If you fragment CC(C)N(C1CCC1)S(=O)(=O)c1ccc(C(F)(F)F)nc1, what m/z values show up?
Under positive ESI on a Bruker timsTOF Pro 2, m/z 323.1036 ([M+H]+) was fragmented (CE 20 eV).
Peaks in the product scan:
#m/e	Abundance
70.065	5
112.113	100
148.038	3
164.032	2
212.000	22
281.057	6
323.104	30
